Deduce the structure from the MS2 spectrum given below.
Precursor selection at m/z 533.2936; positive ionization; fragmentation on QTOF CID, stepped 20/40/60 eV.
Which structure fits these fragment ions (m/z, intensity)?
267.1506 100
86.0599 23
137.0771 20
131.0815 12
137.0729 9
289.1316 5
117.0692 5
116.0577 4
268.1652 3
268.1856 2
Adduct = [2M+H]+
Precursor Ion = C28H39F2N4O4+
Fragments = 267.1506 C14H20FN2O2+; 131.0815 C5H11N2O2+; 86.0599 C4H8NO+
Formula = C14H19FN2O2
Smiles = Cc1ccc(C(C)NC(=O)C2CC(O)CN2)cc1F
